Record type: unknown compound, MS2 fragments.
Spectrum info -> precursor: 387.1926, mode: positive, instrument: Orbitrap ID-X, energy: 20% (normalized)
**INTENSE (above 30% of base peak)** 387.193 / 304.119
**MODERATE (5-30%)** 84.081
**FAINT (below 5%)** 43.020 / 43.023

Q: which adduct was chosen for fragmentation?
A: [M+H]+
Q: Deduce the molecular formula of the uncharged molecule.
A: C22H22N6O
Q: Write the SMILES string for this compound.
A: Nc1ncnc2c1c(-c1ccc(Oc3ccccc3)cc1)nn2C1CCCNC1
Q: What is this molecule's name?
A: Btk inhibitor 1
